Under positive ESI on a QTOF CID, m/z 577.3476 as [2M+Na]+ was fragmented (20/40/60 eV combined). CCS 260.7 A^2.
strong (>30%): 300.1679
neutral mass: 277.1790
formula: C15H23N3O2
fragments: 300.1679 C15H23N3NaO2+
